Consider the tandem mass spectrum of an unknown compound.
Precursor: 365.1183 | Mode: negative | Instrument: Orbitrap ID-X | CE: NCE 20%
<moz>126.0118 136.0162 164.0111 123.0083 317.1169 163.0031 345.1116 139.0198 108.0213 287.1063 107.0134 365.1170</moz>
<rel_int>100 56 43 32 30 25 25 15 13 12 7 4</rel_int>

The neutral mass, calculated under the [M-H]- assumption, is 365.1183 + 1.0073 = 366.1256 Da.
Formula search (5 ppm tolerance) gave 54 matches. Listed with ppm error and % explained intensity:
C14H23FN2O6S -1.4 ppm, 93%
C12H17F3N6O4 -2.1 ppm, 100%
C22H19FO4 -3.2 ppm, 100%
Parsimony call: C22H19FO4 (-3.2 ppm, RDBE 13) beats C12H17F3N6O4, which covers the fragments equally but needs more heteroatom kinds.
Formulas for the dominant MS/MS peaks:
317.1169 C21H17O3-, loss of CHFO
164.0111 C8H4O4-, loss of C14H14F
163.0031 C8H3O4-, loss of C14H15F
136.0162 C7H4O3-, loss of C15H14FO
126.0118 C6H3FO2-, loss of C16H15O2
Give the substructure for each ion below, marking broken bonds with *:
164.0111 *Oc1ccc(OCC(=O)O)c(*)c1
163.0031 *Oc1ccc(OCC(=O)O)c(*)c1
126.0118 *Oc1ccc(O*)c(F)c1
Everything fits Cc1ccccc1-c1cccc(COc2ccc(OCC(=O)O)c(F)c2)c1, a C22H19FO4 molecule.
